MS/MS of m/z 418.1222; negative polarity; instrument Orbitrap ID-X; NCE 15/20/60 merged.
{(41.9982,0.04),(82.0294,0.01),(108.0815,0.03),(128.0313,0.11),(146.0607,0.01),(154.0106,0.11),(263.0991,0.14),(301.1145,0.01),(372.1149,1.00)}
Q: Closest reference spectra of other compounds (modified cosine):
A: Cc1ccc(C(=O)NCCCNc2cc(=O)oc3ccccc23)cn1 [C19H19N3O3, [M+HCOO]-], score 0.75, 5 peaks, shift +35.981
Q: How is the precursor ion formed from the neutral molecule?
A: [M+HCOO]-
Q: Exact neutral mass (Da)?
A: 373.1238
Q: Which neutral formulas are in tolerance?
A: C19H17F2N3O3 (+0.5 ppm), C20H21FNO3P (-0.8 ppm), C13H23Cl2F2N5O (-2.1 ppm); 51 CHNOPSFCl formulas within 5 ppm
Q: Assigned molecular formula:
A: C19H17F2N3O3
Q: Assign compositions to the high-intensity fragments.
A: 372.1149 C19H16F2N3O3-; 154.0106 C7H2F2NO-; 41.9982 CNO-
Q: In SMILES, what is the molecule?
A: C#CCNC(=O)C(=O)c1c(C)c(C(=O)Nc2ccc(F)c(F)c2)n(C)c1C
Q: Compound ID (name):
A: GLP-26
